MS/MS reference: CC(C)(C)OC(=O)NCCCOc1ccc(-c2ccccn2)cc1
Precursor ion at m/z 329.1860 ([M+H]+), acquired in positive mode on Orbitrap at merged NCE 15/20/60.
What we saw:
# intense (over 30%)
172.076; 273.123
# moderate (5 to 30%)
74.023; 229.134
# faint (up to 5%)
58.065; 102.055; 144.081; 184.076
